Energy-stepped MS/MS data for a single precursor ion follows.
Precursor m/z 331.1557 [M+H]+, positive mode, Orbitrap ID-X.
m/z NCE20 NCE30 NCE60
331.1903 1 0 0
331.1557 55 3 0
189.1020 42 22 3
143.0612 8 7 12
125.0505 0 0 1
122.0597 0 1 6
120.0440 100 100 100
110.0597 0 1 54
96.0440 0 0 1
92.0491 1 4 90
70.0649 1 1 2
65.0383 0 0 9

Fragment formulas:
189.1020 C11H13N2O+, 143.0612 C6H8FN2O+, 120.0440 C7H6NO+, 92.0491 C6H6N+
Determine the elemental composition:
C17H19FN4O2
Proposed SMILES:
c1(CC)ncnc(OC2CCN(C(=O)c3cccnc3C)C2)c1F
